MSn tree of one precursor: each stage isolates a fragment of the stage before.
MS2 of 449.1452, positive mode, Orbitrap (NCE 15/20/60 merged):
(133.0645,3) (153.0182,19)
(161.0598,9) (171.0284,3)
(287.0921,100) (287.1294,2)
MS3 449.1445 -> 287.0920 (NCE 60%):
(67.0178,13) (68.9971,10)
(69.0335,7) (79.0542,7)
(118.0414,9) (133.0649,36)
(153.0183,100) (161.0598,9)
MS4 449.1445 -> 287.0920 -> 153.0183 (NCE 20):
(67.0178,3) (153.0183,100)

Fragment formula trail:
C22H25O10+ -(C6H10O5)-> C16H15O5+ -(C9H10O)-> C7H5O4+
Q: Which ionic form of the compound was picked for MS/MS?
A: [M+H]+
Q: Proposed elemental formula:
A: C22H24O10
Q: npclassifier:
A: Shikimates and Phenylpropanoids / Flavonoids
Q: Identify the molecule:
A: Isosakuranin
Q: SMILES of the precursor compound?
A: COc1ccc(C2CC(=O)c3c(O)cc(OC4OC(CO)C(O)C(O)C4O)cc3O2)cc1
Q: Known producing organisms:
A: Prunus verecunda, Prunus leveilleana, Prunus serrulata and others
